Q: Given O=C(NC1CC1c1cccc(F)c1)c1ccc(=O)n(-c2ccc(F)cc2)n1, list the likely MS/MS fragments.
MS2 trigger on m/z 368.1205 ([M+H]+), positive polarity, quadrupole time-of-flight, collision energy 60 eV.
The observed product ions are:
strong (>30%): 95.029 109.045 115.055 133.045
medium (5-30%): 75.023 83.029 111.048 112.056 123.035 135.059 146.040 161.051
CCS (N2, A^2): 195.5
